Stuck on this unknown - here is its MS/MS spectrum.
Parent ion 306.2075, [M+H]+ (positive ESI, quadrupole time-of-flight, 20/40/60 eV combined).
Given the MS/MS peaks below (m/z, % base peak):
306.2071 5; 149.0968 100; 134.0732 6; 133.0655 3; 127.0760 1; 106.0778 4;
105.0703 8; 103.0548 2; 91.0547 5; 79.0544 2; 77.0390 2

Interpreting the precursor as [M+H]+ gives M = 306.2075 - 1.0073, i.e. 305.2002 Da.
Candidates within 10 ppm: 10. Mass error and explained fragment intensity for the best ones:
C18H27NO3 +3.7 ppm, 100%
C16H24FN5 -4.4 ppm, 17%
C11H24FN7O2 +8.8 ppm, 10%
Peak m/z 149.0968 is consistent with C10H13O+, a subformula of C18H27NO3 but not of C16H24FN5.
Record: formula C18H27NO3; mass accuracy +3.7 ppm; RDBE 6; chosen by fragment support.
Assigned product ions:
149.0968 C10H13O+, loss of C8H15NO2
134.0732 C9H10O+, loss of C9H18NO2
106.0778 C8H10+, loss of C10H18NO3
105.0703 C8H9+, loss of C10H19NO3
91.0547 C7H7+, loss of C11H21NO3; benzyl/tropylium
Product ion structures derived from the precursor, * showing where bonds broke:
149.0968 *Cc1cc(C)c(OC)c(C)c1
134.0732 *c1cc(C)c(OC)c(C)c1
106.0778 *c1cc(C)c(*)c(C)c1
105.0703 *c1cc(C)c(*)c(C)c1
So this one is N-[(4-methoxy-3,5-dimethylphenyl)methyl]-N-methyl-3-(oxolan-2-yl)propanamide, C18H27NO3, with SMILES Cc1cc(CN(C)C(=O)CCC2CCCO2)cc(C)c1OC.
